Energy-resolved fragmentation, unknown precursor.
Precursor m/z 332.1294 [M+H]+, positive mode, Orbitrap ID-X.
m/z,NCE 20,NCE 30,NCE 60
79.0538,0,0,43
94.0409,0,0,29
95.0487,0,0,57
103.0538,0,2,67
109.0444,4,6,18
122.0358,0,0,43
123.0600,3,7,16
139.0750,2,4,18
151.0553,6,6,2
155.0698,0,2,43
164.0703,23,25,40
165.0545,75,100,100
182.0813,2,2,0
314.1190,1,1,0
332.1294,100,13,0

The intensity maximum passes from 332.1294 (C18H19FNO4+) at low energy to 165.0545 (C9H9O3+) at high energy.
{"fragments": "165.0545 C9H9O3+, 164.0703 C9H10NO2+, 139.0750 C8H11O2+, 123.0600 C8H8F+, 122.0358 C7H6O2+, 109.0444 C7H6F+, 103.0538 C8H7+, 95.0487 C6H7O+", "formula": "C18H18FNO4", "smiles": "COc1ccc(C(=O)NC2(c3ccccc3F)COC2)cc1OC"}
